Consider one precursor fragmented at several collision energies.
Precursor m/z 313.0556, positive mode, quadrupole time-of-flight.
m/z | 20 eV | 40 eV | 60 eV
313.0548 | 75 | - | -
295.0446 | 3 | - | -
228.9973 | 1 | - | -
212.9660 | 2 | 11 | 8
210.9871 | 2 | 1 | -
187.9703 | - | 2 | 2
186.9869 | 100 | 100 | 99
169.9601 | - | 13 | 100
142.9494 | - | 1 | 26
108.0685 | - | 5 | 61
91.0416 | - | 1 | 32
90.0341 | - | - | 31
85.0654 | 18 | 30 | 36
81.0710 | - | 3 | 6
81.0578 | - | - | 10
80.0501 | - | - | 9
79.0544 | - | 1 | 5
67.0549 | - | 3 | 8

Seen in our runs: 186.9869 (C6H8BrN2+) tops the low-energy scan, 169.9601 (C6H5BrN+) tops the high-energy scan.
{"adduct": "[M+H]+", "fragments": "212.9660 C7H6BrN2O+; 186.9869 C6H8BrN2+; 169.9601 C6H5BrN+; 108.0685 C6H8N2+; 91.0416 C6H5N+; 90.0341 C6H4N+; 85.0654 C5H9O+; 81.0578 C5H7N+", "formula": "C13H17BrN2O2", "smiles": "Cc1cc(NC(=O)CC2CCCCO2)ncc1Br"}
